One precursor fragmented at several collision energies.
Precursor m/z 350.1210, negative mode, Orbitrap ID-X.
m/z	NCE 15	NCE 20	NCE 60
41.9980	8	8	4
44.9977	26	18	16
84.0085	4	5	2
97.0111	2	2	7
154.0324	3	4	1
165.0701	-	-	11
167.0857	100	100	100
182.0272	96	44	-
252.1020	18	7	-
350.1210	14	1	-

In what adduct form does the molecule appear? [M-H]-. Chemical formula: C21H21NO2S. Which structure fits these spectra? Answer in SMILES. Cc1ccsc1C(O)CNC(=O)C(c1ccccc1)c1ccccc1.
